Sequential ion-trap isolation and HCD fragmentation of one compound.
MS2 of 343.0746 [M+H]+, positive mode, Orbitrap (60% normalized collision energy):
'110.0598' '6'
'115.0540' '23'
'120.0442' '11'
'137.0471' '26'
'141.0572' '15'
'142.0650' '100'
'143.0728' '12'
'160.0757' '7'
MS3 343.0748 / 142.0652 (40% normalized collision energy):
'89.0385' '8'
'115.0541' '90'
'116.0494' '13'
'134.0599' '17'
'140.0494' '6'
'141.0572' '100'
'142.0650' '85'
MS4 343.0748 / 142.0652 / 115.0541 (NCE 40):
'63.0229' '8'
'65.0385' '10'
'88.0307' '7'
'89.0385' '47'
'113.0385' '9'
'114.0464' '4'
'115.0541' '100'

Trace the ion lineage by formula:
C17H15N2O4S+, minus C7H7NO4S gives C10H8N+, minus CHN gives C9H7+
formula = C17H14N2O4S
smiles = Cc1cc(S(=O)(=O)Nc2cccc(C(=O)O)c2)c2ncccc2c1
